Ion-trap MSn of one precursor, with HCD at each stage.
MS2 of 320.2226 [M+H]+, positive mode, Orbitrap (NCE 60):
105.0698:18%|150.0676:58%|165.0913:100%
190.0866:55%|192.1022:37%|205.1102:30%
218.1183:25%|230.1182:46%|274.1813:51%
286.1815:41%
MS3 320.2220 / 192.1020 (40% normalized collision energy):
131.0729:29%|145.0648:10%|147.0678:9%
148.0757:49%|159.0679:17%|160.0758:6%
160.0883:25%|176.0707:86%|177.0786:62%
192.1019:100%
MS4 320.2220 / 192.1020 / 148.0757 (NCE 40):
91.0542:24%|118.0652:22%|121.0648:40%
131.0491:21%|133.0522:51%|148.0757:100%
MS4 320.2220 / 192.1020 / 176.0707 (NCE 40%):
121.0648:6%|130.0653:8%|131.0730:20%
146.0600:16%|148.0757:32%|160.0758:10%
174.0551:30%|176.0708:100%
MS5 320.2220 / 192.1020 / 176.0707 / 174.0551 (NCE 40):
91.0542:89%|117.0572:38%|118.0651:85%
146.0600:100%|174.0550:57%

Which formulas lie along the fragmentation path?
C19H30NO3+, minus C8H16O gives C11H14NO2+, minus C2H4O gives C9H10NO+
C19H30NO3+, minus C8H16O gives C11H14NO2+, minus CH4 gives C10H10NO2+, minus H2 gives C10H8NO2+
Question: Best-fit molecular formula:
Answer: C19H29NO3
Question: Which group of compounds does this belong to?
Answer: Organoheterocyclic compounds / Tetrahydroisoquinolines
Question: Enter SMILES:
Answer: N12CCc3cc(OC)c(OC)cc3C1CC(O)C(CC(C)C)C2
